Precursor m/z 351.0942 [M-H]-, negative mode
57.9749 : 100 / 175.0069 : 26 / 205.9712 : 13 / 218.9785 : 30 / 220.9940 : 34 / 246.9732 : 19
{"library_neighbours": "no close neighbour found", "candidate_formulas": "C15H15ClF2N6 (0.0 ppm), C13H11F3N8O (+1.9 ppm), C15H20N4O2S2 (-3.7 ppm), C13H14F2N8S (-4.4 ppm); 56 CHNOPSFCl formulas within 5 ppm", "formula": "C15H20N4O2S2", "smiles": "CCCCN1CNc2c(C(=O)OCC)sc3nc(SC)nc1c23", "name": "ethyl 5-butyl-7-(methylsulfanyl)-4,5-dihydro-3H-1-thia-3,5,6,8-tetraazaacenaphthylene-2-carboxylate", "instrument": "Orbitrap ID-X", "collision_energy": "NCE 60"}
